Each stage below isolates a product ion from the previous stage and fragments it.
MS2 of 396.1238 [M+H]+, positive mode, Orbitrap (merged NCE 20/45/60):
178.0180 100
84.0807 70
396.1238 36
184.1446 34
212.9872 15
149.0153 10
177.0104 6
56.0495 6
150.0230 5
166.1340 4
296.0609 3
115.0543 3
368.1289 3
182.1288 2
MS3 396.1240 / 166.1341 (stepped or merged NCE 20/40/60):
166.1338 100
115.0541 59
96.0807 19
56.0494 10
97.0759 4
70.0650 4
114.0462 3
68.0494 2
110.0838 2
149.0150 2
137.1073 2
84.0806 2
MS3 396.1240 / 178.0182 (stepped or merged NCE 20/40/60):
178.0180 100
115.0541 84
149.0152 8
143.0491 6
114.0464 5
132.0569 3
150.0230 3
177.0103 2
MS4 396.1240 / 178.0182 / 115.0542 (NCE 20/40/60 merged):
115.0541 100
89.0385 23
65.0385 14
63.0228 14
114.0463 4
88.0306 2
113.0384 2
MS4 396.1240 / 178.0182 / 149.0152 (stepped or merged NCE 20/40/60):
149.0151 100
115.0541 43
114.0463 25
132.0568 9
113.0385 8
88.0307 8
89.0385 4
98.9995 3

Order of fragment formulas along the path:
C19H24Cl2N3O2+, minus C10H8Cl2O2 gives C9H16N3+
formula: C19H23Cl2N3O2
smiles: O=C(C1CC1c1ccc(Cl)cc1Cl)N1CCCC(N2CCNCC2=O)C1
